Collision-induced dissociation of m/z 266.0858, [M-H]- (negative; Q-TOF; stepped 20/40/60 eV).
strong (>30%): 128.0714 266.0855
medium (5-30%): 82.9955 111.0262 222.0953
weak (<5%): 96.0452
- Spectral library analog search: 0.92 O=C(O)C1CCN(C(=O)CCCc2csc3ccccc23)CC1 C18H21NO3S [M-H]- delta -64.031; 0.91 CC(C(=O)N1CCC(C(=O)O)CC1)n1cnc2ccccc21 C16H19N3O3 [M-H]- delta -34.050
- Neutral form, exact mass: 267.0929
- Formulas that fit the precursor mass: C13H17NO3S (+0.6 ppm), C10H15F2NO5 (+4.7 ppm), C11H14FN5S (-8.7 ppm); 19 CHNOPSFCl formulas within 10 ppm
- Based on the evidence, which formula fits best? C13H17NO3S
- Product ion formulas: 222.0953 C12H16NOS-, 128.0714 C6H10NO2-, 111.0262 C6H7S-, 96.0452 C5H6NO-, 82.9955 C4H3S-
- Candidate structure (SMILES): O=C(O)C1CCN(C(=O)CCc2cccs2)CC1
- Proper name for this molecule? 1-[3-(thiophen-2-yl)propanoyl]piperidine-4-carboxylic acid
